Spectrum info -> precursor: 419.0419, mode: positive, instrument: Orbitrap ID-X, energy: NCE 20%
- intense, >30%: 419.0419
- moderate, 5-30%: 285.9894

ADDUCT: [M+H]+
FORMULA: C19H19BrN2O2S
PRECURSOR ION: C19H20BrN2O2S+
GROUPS: alcohol, methoxy, benzene ring, thiazole, aryl bromide
SMILES: c1ccc(OC)c(N=c2scc(-c3ccc(Br)cc3)n2CCCO)c1
